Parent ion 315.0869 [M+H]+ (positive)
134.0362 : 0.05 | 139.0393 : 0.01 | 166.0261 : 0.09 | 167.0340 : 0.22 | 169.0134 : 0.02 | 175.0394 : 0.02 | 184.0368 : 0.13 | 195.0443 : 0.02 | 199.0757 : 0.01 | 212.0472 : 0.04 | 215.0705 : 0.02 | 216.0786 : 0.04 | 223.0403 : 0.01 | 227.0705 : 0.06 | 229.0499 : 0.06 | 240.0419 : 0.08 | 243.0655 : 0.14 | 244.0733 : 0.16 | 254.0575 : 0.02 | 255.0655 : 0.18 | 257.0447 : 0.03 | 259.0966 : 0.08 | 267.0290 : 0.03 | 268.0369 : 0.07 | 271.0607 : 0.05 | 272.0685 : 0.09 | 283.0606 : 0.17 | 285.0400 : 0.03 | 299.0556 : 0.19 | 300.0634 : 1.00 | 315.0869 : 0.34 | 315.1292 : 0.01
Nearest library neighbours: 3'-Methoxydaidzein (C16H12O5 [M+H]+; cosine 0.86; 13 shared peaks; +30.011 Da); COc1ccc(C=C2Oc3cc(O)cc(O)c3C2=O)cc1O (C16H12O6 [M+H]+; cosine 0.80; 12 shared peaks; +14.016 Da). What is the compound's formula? C17H14O6. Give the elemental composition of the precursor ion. C17H15O6+. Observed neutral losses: CH3 (a methyl radical) to 300.0634, CH4O (methanol) to 283.0606. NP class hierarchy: Shikimates and Phenylpropanoids > Isoflavonoids > Isoflavones. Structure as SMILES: COc1ccc(-c2coc3cc(O)c(OC)cc3c2=O)cc1O. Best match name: Odoratin. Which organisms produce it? Dipteryx odorata, Astragalus mongholicus, among others. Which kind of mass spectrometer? Orbitrap ID-X. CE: NCE 45%.
